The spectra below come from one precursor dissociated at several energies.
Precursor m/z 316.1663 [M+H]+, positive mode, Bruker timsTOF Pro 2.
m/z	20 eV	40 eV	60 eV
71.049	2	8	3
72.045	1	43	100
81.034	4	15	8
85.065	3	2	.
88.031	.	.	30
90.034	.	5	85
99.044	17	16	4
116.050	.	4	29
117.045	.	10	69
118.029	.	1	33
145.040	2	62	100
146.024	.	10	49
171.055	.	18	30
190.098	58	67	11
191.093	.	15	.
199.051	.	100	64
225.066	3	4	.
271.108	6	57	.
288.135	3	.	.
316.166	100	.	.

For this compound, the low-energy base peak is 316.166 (C17H22N3O3+) and the high-energy base peak is 145.040 (C8H5N2O+).
FORMULA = C17H21N3O3
SMILES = CCOC1CC(c2nc(-c3cccc(C(=O)N(C)C)c3)no2)C1
